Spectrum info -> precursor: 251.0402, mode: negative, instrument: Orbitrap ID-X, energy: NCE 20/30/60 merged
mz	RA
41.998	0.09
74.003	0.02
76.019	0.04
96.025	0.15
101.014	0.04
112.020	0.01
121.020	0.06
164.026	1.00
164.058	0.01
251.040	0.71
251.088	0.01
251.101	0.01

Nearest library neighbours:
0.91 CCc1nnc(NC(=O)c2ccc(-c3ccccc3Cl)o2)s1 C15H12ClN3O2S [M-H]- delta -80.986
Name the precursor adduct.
[M-H]-
Assigned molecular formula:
C10H9FN4OS
Compound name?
N-(5-Ethyl-1,3,4-thiadiazol-2-yl)-6-fluoropyridine-3-carboxamide
Structure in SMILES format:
CCc1nnc(NC(=O)c2ccc(F)nc2)s1
